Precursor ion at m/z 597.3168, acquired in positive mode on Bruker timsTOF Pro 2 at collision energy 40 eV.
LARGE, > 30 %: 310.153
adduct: [2M+Na]+
formula: C16H21N3O2
precursor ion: C32H42N6NaO4+
